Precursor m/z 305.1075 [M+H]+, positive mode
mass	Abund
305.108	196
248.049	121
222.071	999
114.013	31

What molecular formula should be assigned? C14H16N4O2S. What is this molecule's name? 1-{5-[(3-methoxyphenyl)methyl]-1,3,4-thiadiazol-2-yl}-3-(prop-2-en-1-yl)urea. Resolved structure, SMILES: C=CCNC(=O)Nc1nnc(Cc2cccc(OC)c2)s1. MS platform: Bruker timsTOF Pro 2. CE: 20 eV. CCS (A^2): 174.6.
